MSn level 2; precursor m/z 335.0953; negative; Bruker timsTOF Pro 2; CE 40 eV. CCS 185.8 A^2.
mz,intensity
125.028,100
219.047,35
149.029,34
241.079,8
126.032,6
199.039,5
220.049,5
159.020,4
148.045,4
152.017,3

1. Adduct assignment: [M-H]-
2. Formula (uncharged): C18H13FN4O2
3. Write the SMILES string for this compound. N#Cc1cccc(COc2ccc(NC(=O)c3cc[nH]n3)cc2F)c1
4. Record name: N-{4-[(3-cyanophenyl)methoxy]-3-fluorophenyl}-1H-pyrazole-3-carboxamide
